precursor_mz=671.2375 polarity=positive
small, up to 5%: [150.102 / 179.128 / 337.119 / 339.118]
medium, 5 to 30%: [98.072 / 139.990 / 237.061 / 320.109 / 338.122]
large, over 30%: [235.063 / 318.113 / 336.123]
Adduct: [2M+H]+
Neutral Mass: 335.1149
Formula: C15H18ClN5O2
Smiles: O=C(c1ccncc1Cl)N1CCCC(O)(Cc2nncn2C)C1
Instrument: Bruker timsTOF Pro 2
Collision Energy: 60 eV
Ccs: 236.4
